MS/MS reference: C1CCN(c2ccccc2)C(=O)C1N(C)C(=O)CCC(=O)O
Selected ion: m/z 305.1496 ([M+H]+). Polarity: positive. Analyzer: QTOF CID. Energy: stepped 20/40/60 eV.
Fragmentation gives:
287.1394(48%); 205.1342(65%); 187.1237(10%); 146.0969(100%); 84.0808(46%)
